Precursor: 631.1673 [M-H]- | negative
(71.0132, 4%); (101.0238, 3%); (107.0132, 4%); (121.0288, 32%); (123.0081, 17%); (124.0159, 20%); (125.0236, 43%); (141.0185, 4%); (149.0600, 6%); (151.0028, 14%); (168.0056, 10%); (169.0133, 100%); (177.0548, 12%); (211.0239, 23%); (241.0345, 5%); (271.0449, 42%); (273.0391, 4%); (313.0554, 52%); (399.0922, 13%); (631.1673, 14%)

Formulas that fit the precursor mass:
C21H40ClF2N2O11PS (-0.2 ppm), C30H32O15 (+0.7 ppm), C28H36F3N2O5PS2 (-1.5 ppm), C25H40ClF2N2O6PS2 (+3.8 ppm), C34H33ClF4O3S (-4.6 ppm); 533 CHNOPSFCl formulas within 5 ppm
Neutral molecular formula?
C30H32O15
Label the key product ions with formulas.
313.0554 C13H13O9-, 271.0449 C11H11O8-, 211.0239 C9H7O6-, 169.0133 C7H5O5-, 125.0236 C6H5O3-, 124.0159 C6H4O3-, 123.0081 C6H3O3-, 121.0288 C7H5O2-
What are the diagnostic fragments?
169.0133 = gallate
NP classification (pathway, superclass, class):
Terpenoids / Monoterpenoids / Pinane monoterpenoids
So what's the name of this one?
galloylpaeoniflorin
Identify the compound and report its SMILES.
CC12CC3(O)OC(O1)C1(COC(=O)c4ccccc4)C3CC21OC1OC(COC(=O)c2cc(O)c(O)c(O)c2)C(O)C(O)C1O
The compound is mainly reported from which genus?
Paeonia
Instrument:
Orbitrap ID-X
Which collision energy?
merged NCE 20/45/60
